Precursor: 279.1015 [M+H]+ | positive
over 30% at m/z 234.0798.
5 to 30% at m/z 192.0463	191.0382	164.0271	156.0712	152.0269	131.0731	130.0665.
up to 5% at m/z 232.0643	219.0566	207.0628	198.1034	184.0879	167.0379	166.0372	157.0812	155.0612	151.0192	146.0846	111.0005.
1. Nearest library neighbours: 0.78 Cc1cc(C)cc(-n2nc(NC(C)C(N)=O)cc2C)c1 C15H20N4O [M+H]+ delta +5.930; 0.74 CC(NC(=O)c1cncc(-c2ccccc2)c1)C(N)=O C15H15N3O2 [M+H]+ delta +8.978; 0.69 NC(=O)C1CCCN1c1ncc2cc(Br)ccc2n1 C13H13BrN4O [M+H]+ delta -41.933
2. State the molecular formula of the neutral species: C13H15ClN4O
3. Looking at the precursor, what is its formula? C13H16ClN4O+
4. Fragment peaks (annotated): 234.0798 C12H13ClN3+; 191.0382 C10H8ClN2+
5. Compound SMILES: C(N)(=O)C(C)Nc1cc(C)n(-c2cccc(Cl)c2)n1
6. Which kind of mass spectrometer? Bruker timsTOF Pro 2
7. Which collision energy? 40 eV
8. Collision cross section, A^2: 164.6
